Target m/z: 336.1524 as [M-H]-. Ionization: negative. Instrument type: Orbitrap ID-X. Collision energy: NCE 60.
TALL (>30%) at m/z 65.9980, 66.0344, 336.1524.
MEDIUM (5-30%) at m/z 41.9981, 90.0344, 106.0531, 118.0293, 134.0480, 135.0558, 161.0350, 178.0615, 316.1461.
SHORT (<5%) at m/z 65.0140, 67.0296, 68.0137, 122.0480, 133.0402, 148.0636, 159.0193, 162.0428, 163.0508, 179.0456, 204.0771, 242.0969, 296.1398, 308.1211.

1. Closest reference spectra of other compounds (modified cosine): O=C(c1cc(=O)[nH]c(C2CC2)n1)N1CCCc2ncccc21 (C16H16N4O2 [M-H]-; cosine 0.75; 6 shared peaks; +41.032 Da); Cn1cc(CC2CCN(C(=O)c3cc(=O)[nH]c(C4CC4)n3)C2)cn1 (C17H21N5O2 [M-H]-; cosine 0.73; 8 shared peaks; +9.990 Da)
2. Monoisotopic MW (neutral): 337.1602
3. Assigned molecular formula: C17H21F2N3O2
4. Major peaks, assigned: 316.1461 C17H19FN3O2-; 135.0558 C7H7N2O-; 134.0480 C7H6N2O-; 118.0293 C7H4NO-; 106.0531 C6H6N2-; 90.0344 C6H4N-; 66.0344 C4H4N-; 41.9981 CNO-
5. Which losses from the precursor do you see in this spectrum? FH (hydrogen fluoride) to 316.1461
6. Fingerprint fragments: 41.9981 = cyanate
7. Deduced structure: O=C(c1cnc(C2CC2)[nH]c1=O)N1C2CCC1CC(CC(F)F)C2
